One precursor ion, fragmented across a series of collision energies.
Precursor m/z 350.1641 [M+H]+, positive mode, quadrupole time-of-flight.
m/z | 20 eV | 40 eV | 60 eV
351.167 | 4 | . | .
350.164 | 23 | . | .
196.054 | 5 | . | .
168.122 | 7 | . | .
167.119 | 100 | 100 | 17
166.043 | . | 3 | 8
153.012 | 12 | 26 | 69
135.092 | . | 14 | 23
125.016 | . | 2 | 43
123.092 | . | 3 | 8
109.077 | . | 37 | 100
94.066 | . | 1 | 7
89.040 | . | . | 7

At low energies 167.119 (C9H15N2O+) dominates the spectrum; 109.077 (C6H9N2+) does so at high energies.
fragments: 167.119 C9H15N2O+; 153.012 C8H6ClO+; 135.092 C8H11N2+; 125.016 C7H6Cl+; 109.077 C6H9N2+
formula: C18H24ClN3O2
smiles: COCCn1nc(C)c(CN(C)C(=O)c2ccc(C)cc2Cl)c1C
name: 2-chloro-N-{[1-(2-methoxyethyl)-3,5-dimethyl-1H-pyrazol-4-yl]methyl}-N,4-dimethylbenzamide
